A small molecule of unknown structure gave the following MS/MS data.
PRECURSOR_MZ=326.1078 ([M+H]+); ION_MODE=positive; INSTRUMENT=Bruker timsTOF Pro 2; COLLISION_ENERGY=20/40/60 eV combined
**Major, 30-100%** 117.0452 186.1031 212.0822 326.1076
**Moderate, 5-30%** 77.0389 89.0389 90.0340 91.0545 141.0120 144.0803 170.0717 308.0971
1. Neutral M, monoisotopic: 325.0997
2. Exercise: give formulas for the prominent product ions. 212.0822 C12H10N3O+, 186.1031 C11H12N3+, 141.0120 C5H5N2OS+
3. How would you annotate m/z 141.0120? C5H5N2OS+
4. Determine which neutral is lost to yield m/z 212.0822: C4H6N2S
5. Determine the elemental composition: C16H15N5OS
6. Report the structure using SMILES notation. Cc1cnc(NC(=O)c2nc(C3CC3)n(-c3ccccc3)n2)s1
